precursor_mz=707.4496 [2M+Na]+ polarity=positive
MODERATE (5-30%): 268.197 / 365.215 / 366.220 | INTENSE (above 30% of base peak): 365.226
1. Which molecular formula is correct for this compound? C21H30N2O2
2. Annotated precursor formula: C42H60N4NaO4+
3. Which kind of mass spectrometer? Bruker timsTOF Pro 2
4. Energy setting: 60 eV
5. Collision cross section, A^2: 274.6
